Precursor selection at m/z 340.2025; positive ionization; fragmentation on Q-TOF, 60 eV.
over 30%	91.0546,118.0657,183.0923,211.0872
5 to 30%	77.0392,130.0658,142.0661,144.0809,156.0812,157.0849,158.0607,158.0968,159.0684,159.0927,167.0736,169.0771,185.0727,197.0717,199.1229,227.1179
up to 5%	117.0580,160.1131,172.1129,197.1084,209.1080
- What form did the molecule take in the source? [M+H]+
- Which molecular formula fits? C20H25N3O2
- Suggested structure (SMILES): Cc1ccc(-n2ncc(C(=O)N3CC(O)C4(CC4)C3)c2C(C)C)cc1
